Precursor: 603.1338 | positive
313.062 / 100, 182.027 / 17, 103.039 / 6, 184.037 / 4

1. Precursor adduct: [2M+Na]+
2. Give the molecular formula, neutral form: C14H14N2O3S
3. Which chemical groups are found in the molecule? carboxylic acid, amide, thioether, benzene ring, indole
4. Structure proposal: O=C(NC1(C(=O)O)CCSC1)c1cccc2[nH]ccc12
5. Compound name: 3-(1H-indole-4-amido)thiolane-3-carboxylic acid
6. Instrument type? Bruker timsTOF Pro 2
7. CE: 40 eV
8. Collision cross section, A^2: 291.2
